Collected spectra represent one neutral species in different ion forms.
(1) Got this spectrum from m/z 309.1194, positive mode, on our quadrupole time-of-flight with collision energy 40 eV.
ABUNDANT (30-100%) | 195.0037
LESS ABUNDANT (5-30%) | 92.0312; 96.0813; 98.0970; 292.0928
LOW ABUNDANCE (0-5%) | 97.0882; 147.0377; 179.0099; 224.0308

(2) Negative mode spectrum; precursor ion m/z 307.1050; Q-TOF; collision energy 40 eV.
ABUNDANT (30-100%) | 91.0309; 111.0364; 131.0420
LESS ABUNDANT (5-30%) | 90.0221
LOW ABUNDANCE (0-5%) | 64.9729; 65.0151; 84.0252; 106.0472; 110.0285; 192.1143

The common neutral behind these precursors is 308.1121 from 309.1194 as [M+H]+; 308.1123 from 307.1050 as [M-H]-.
Q: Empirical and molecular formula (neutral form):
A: C11H18F2N4O2S
Q: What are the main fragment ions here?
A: from the [M-H]- precursor, 131.0420 C5H5F2N2-, 111.0364 C5H4FN2-, 110.0285 C2H8NO2S-, 90.0221 C5H2N2-
Q: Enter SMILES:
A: C1CC(CCNS(=O)(=O)c2cnn(CC(F)F)c2)CN1
